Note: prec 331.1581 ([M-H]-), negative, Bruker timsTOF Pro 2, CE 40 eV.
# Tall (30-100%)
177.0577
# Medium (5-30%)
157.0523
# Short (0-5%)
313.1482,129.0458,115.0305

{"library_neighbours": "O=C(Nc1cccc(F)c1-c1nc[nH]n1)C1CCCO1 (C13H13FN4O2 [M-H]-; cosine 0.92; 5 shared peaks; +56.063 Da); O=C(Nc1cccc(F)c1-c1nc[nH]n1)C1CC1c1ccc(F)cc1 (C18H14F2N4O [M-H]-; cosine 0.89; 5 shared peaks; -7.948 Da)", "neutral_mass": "332.1649", "candidate_formulas": "C17H21FN4O2 (+1.6 ppm), C17H29FOS2 (+3.0 ppm), C12H27F2N2O4P (-6.8 ppm), C15H20F4N4 (+8.9 ppm); 40 CHNOPSFCl formulas within 10 ppm", "formula": "C17H21FN4O2", "smiles": "c1(F)cccc(NC(=O)CCCC2CCOCC2)c1-c1nc[nH]n1"}
